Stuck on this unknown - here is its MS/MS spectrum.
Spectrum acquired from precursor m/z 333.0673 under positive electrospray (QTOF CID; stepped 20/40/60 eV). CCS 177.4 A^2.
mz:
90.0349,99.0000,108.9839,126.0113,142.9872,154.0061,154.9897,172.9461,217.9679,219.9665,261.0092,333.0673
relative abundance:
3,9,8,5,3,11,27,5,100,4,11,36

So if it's [M+H]+, the molecule itself is 333.0673 - 1.0073 = 332.0600 Da.
Of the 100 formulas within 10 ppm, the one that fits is C13H17ClN2O4S (+0.8 ppm, RDBE 6).
Consistent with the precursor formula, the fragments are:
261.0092 C9H10ClN2O3S+, loss of C4H8O
217.9679 C7H5ClNO3S+, loss of C6H13NO
172.9461 C6H2ClO2S+, loss of C7H16N2O2
154.0061 C7H5ClNO+, loss of C6H13NO3S
108.9839 C6H2Cl+, loss of C7H16N2O4S
Here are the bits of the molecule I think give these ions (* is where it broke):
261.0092 *CCN(*)C(=O)c1ccc(S(N)(=O)=O)c(Cl)c1
217.9679 *C(=O)c1ccc(S(N)(=O)=O)c(Cl)c1
172.9461 *c1ccc(S(*)(=O)=O)c(Cl)c1
108.9839 *c1ccc(*)c(Cl)c1
Output: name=2-chloro-4-(3-ethylmorpholine-4-carbonyl)benzene-1-sulfonamide; formula=C13H17ClN2O4S; smiles=O=C(c1ccc(S(N)(=O)=O)c(Cl)c1)N1CCOCC1CC
